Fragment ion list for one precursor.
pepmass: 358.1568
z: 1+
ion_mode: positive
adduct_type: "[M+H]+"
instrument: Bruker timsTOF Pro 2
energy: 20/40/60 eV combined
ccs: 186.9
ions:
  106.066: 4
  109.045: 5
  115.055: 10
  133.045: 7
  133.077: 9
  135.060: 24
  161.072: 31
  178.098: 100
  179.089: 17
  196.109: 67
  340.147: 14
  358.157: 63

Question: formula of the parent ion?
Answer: C19H21FN3O3+
Question: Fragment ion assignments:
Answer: 340.147 C19H19FN3O2+, 178.098 C9H12N3O+, 135.060 C9H8F+, 133.045 C9H6F+, 109.045 C7H6F+
Question: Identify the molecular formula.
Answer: C19H20FN3O3
Question: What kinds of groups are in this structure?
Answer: carboxylic acid, amide, benzene ring, piperidine, pyrazole, aryl fluoride
Question: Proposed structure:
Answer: O=C(O)c1cn[nH]c1C1CCCCN1C(=O)CC=Cc1cccc(F)c1
Question: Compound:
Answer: 5-{1-[4-(3-fluorophenyl)but-3-enoyl]piperidin-2-yl}-1H-pyrazole-4-carboxylic acid
